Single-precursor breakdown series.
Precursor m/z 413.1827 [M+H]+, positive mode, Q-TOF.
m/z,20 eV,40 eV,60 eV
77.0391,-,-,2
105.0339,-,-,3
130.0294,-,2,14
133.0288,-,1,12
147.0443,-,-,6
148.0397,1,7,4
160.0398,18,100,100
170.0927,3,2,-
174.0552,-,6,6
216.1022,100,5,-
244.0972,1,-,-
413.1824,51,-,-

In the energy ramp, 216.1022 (C13H14NO2+) starts as the base peak and 160.0398 (C9H6NO2+) ends as it.
Suggest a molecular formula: C21H24N4O5
Any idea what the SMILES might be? C(CC(C)C)(C(=O)N1CCC2(CC1)NC(=O)NC2=O)N1C(=O)c2ccccc2C1=O
Name: 8-[2-(1,3-dioxo-2,3-dihydro-1H-isoindol-2-yl)-4-methylpentanoyl]-1,3,8-triazaspiro[4.5]decane-2,4-dione
